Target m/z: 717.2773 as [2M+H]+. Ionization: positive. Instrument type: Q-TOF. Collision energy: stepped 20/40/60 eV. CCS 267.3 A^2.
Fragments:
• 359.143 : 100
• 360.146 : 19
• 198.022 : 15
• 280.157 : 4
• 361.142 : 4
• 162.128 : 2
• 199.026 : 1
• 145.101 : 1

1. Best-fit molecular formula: C19H22N2O3S
2. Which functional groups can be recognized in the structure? amide, aniline nitrogen, sulfonamide, benzene ring, pyrrolidine
3. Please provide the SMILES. CC1C(c2ccccc2)CCN1C(=O)c1ccc(NS(C)(=O)=O)cc1
4. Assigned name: N-[4-(2-methyl-3-phenylpyrrolidine-1-carbonyl)phenyl]methanesulfonamide
